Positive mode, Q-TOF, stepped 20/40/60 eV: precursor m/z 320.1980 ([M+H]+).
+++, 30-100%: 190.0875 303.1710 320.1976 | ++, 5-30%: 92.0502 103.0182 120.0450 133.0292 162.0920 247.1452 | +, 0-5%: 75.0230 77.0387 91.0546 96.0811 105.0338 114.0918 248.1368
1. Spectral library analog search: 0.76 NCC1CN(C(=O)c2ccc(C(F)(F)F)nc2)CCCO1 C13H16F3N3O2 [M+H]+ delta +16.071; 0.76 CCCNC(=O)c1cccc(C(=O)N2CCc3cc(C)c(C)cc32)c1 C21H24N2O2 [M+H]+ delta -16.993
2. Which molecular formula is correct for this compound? C17H25N3O3
3. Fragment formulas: 303.1710 C17H23N2O3+; 247.1452 C14H19N2O2+; 190.0875 C11H12NO2+; 162.0920 C10H12NO+; 133.0292 C8H5O2+; 120.0450 C7H6NO+; 103.0182 C7H3O+; 92.0502 C6H6N+
4. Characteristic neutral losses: H3N (ammonia) to 303.1710
5. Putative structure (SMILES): CCCNC(=O)c1cccc(C(=O)N2CCCOC(CN)C2)c1
